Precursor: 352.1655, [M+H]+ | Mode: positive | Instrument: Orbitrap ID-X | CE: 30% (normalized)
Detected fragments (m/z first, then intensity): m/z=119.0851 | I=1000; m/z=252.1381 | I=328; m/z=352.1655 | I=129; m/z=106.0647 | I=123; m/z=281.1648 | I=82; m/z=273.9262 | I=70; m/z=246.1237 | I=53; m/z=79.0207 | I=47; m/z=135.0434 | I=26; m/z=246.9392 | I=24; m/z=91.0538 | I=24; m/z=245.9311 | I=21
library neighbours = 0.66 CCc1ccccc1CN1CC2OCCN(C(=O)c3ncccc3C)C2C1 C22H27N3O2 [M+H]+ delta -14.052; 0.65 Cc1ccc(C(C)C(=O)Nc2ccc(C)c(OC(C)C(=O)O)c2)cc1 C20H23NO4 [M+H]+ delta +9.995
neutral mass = 351.1583
formula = C20H21N3O3
fragments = 252.1381 C17H18NO+, 119.0851 C9H11+, 106.0647 C7H8N+
diagnostic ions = 91.0538 = benzyl/tropylium
smiles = CC(C)(C(=O)Nc1ccc(CC2NC(=O)NC2=O)cc1)c1ccccc1
